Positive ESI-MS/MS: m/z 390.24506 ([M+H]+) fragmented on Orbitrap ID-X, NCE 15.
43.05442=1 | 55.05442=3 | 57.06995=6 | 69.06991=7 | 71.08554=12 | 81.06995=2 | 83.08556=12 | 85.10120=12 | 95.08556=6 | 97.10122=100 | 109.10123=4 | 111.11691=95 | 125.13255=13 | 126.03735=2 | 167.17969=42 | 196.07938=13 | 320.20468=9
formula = C23H35NO2S
fragments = 196.07938 C10H14NOS+; 167.17969 C12H23+; 125.13255 C9H17+; 111.11691 C8H15+; 97.10122 C7H13+
diagnostic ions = 57.06995 = butyl cation
class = Benzene and substituted derivatives / Anilides
name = Dalcetrapib
smiles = CCC(CC)CC1(C(=O)Nc2ccccc2SC(=O)C(C)C)CCCCC1
